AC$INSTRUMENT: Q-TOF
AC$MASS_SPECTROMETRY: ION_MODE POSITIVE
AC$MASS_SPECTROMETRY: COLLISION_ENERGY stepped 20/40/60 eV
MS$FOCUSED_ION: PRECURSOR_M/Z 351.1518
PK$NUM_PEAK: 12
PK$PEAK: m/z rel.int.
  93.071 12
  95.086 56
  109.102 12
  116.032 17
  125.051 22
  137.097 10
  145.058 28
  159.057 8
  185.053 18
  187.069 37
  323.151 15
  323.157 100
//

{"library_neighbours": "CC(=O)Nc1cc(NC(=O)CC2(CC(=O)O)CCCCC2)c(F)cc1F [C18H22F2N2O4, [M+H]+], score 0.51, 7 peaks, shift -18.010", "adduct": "[M+H-H2O]+", "neutral_mass": "368.1548", "formula": "C18H22F2N2O4", "neutral_losses": "CO (carbon monoxide) to 323.157", "smiles": "CC(=O)Nc1cc(NC(=O)CC2(C(=O)O)CCCCCC2)c(F)cc1F"}
